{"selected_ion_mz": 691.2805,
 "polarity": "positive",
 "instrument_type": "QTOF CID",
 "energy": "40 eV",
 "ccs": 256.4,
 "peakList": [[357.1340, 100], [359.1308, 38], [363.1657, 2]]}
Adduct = [2M+Na]+
Formula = C18H23ClN2O2
